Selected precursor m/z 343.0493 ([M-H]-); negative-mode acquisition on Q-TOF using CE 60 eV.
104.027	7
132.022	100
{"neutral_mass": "344.0564", "candidate_formulas": "C17H13ClN2O4 (+0.6 ppm), C12H18F2O5S2 (+0.6 ppm), C16H8N8S (-7.8 ppm), C18H11F3N2S (-8.5 ppm), C7H16F4N4O3S2 (-9.9 ppm); 123 CHNOPSFCl formulas within 10 ppm", "formula": "C17H13ClN2O4", "smiles": "COc1ccc2occ(C(=O)Nc3cc(C(N)=O)ccc3Cl)c2c1"}
